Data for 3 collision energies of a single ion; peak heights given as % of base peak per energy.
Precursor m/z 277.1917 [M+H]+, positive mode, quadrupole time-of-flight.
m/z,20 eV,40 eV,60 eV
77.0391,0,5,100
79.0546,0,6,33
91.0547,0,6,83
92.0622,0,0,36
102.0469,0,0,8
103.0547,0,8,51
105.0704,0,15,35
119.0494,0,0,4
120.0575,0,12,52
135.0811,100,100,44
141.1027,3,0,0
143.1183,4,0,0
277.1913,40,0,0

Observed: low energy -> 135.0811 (C9H11O+) base peak; high energy -> 77.0391 (C6H5+) base peak.
FRAGMENTS	135.0811 C9H11O+; 120.0575 C8H8O+; 105.0704 C8H9+; 103.0547 C8H7+; 92.0622 C7H8+; 91.0547 C7H7+; 79.0546 C6H7+; 77.0391 C6H5+
FORMULA	C16H24N2O2
SMILES	COc1cc(CN2CCCC(CC(N)=O)C2)ccc1C
